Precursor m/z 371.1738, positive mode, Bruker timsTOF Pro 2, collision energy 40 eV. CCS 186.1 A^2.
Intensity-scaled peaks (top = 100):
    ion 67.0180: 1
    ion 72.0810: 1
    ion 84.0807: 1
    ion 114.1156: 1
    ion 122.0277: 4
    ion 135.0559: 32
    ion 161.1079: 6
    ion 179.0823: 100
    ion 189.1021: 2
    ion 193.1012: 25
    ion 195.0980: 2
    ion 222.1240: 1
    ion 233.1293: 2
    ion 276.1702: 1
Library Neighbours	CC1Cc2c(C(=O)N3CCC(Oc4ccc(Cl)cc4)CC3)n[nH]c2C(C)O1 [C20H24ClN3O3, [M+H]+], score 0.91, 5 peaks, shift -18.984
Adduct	[M+H]+
Formula	C16H26N4O4S
Fragments	179.0823 C9H11N2O2+; 135.0559 C7H7N2O+; 122.0277 C3H8NO2S+
Smiles	CS(=O)(=O)N1CCN(C(=O)c2n[nH]c3c2CC(C)OC3C)CC1(C)C
